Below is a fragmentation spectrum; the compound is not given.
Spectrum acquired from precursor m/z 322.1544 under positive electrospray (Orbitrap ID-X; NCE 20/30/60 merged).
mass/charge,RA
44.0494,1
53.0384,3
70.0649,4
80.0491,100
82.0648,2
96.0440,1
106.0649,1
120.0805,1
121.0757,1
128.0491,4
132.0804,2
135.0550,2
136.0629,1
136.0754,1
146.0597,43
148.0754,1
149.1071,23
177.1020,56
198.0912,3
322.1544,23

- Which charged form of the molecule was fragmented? [M+H]+
- Proposed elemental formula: C19H19N3O2
- Best-matching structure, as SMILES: C(=O)(Cn1cccc1)N1CCC(Oc2ccc3ccccc3n2)C1
